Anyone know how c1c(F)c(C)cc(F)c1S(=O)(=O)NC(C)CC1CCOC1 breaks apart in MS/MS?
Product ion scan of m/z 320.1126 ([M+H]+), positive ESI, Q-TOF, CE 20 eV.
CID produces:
95.0863, 711 <C7H11+> | 113.0967, 361 <C7H13O+> | 190.9977, 380 <C7H5F2O2S+> | 208.0248, 127 <C7H8F2NO2S+> | 220.0243, 999 <C8H8F2NO2S+> | 234.0400, 105 <C9H10F2NO2S+> | 302.1021, 297 <C14H18F2NO2S+> | 320.1134, 506 <C14H20F2NO3S+>
Ion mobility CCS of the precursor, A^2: 163.7
